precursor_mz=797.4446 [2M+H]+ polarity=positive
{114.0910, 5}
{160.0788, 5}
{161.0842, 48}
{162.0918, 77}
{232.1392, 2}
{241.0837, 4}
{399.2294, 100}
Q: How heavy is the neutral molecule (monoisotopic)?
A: 398.2206
Q: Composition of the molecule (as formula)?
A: C23H30N2O4
Q: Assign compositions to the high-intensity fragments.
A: 399.2294 C23H31N2O4+, 162.0918 C10H12NO+, 114.0910 C6H12NO+
Q: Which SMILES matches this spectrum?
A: COc1ccc(OCCNC(=O)c2ccc(CN3CC(C)OC(C)C3)cc2)cc1
Q: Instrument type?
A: Bruker timsTOF Pro 2
Q: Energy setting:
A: 60 eV
Q: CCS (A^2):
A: 280.4
